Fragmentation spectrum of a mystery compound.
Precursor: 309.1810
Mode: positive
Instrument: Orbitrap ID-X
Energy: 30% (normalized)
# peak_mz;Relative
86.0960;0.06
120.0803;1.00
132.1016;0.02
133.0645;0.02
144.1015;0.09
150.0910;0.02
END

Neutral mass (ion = [M+H]+): 309.1810 - 1.0073 = 308.1737 Da.
Mass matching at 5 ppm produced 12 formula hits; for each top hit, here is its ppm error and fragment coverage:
C16H24N2O4 +0.4 ppm, 100%
C9H24N8O2S -1.8 ppm, 15%
C11H25ClN6O2 +3.2 ppm, 15%
C17H20N6 -4.0 ppm, 87%
C17H25FN2S +4.8 ppm, 87%
m/z 144.1015 cannot arise from C17H20N6, but from C16H24N2O4 it is readily C7H14NO2+.
Going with C16H24N2O4 here - most fragments fit it, +0.4 ppm off, RDBE 6.
Top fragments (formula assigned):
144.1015 C7H14NO2+, loss of C9H11NO2
120.0803 C8H10N+, loss of C8H15NO4
86.0960 C5H12N+, loss of C11H13NO4; leucine/isoleucine immonium
Which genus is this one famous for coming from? Streptomyces
Answer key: Bestatin (C16H24N2O4); SMILES CC(C)CC(NC(=O)C(O)C(N)Cc1ccccc1)C(=O)O
